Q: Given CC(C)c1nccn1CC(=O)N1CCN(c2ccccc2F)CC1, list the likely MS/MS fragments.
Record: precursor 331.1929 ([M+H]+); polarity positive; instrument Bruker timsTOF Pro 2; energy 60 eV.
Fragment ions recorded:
Major (above 30% of base peak): 122.040 [C7H5FN+],124.056 [C7H7FN+],150.072 [C9H9FN+] | Moderate (5-30%): 95.030 [C6H4F+],107.061 [C6H7N2+],108.069 [C6H8N2+],109.044 [C7H6F+],109.076 [C6H9N2+],123.092 [C7H11N2+],138.072 [C8H9FN+],151.080 [C9H10FN+],178.091 [C10H11FN2+]
Ion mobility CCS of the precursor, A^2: 183.0
